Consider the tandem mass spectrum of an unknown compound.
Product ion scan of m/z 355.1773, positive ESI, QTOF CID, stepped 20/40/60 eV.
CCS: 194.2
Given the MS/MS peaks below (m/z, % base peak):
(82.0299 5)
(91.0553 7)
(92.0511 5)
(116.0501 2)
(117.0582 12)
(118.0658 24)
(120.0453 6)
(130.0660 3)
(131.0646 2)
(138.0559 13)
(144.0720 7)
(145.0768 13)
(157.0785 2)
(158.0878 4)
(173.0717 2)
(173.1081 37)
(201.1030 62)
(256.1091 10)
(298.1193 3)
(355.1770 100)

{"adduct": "[M+H]+", "neutral_mass": "354.1692", "precursor_ion": "C19H23N4O3+", "fragments": "201.1030 C12H13N2O+, 173.1081 C11H13N2+, 145.0768 C9H9N2+, 138.0559 C7H8NO2+, 118.0658 C8H8N+", "formula": "C19H22N4O3", "rdbe": "11", "groups": "amide; lactam; pyridine", "smiles": "CCc1onc(C)c1C(=O)NC1CC(=O)N(C2CC2)C1c1cccnc1"}
